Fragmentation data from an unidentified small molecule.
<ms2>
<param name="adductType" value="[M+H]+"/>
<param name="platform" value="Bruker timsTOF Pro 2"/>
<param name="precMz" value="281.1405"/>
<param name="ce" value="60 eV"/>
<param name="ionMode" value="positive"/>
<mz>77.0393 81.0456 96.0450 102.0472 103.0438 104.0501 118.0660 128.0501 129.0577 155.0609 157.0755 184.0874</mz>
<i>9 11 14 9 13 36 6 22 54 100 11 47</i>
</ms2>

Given [M+H]+, one obtains M = 281.1405 - 1.0073 = 280.1332 Da.
My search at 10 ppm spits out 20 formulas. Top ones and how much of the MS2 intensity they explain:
C16H16N4O +2.9 ppm, 96%
C14H21N2O2P -3.0 ppm, 66%
C8H20N6O3S +5.2 ppm, 62%
C9H13FN10 +8.4 ppm, 92%
Best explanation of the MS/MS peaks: C16H16N4O (+2.9 ppm, RDBE 11).
Fragments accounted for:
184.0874 C11H10N3+, loss of C5H7NO
157.0755 C10H9N2+, loss of C6H8N2O
155.0609 C10H7N2+, loss of C6H10N2O
96.0450 C5H6NO+, loss of C11H11N3
81.0456 C4H5N2+, loss of C12H12N2O
77.0393 C6H5+, loss of C10H12N4O; phenyl
Proposed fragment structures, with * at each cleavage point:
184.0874 *N(C)c1ccnc(-c2ccccc2)n1
157.0755 *c1ccnc(-c2ccccc2)n1
155.0609 *c1ccnc(-c2ccccc2)n1
96.0450 *Cc1cc(C)on1
So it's Cc1cc(CN(C)c2ccnc(-c3ccccc3)n2)no1, which fits C16H16N4O.
